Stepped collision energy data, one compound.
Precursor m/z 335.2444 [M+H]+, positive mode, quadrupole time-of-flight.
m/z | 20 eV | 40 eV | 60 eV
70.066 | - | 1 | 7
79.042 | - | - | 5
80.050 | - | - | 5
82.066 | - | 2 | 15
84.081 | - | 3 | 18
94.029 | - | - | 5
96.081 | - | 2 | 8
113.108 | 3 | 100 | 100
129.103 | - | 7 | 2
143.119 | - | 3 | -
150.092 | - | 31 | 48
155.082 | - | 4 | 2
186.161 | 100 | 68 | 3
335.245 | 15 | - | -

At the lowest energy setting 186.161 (C9H20N3O+) is the base peak; at the highest, 113.108 (C6H13N2+) is.
Fragments	186.161 C9H20N3O+, 150.092 C9H12NO+, 113.108 C6H13N2+, 84.081 C5H10N+, 82.066 C5H8N+
Formula	C18H30N4O2
Smiles	C(C)NC(=O)CN1CCCN(C(=O)c2cc(CC(C)C)c[nH]2)CC1
